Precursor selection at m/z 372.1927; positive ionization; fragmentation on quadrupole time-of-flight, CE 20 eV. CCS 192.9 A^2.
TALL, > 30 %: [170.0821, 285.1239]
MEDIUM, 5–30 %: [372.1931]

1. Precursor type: [M+H]+
2. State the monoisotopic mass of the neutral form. 371.1845
3. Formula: C20H25N3O4
4. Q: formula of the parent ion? C20H26N3O4+
5. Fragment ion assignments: 285.1239 C16H17N2O3+; 170.0821 C8H12NO3+
6. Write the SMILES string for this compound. C(=O)(CCC(=O)N1CCC(c2nc3ccccc3o2)CC1)N1CCOCC1
7. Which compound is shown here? 1-[4-(1,3-benzoxazol-2-yl)piperidin-1-yl]-4-(morpholin-4-yl)butane-1,4-dione
